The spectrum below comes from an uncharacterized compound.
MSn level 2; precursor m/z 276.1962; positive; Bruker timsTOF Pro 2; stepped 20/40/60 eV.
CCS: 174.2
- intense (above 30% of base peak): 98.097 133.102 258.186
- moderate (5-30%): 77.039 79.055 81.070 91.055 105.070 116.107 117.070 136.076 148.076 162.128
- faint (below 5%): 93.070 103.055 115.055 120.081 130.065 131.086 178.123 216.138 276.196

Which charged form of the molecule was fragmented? [M+H]+
Monoisotopic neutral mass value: 275.1885
Write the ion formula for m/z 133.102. C10H13+
Molecular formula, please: C17H25NO2
Can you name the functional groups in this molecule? amide, alcohol, benzene ring
Structural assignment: CC(C)c1cccc(CC(=O)NCC2CCCC2O)c1
What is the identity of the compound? N-{[(1S,2R)-2-hydroxycyclopentyl]methyl}-2-[3-(propan-2-yl)phenyl]acetamide
